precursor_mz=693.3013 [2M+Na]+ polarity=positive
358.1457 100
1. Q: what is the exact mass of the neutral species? 335.1555
2. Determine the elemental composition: C18H25NO3S
3. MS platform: Bruker timsTOF Pro 2
4. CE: 20 eV
5. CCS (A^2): 262.1
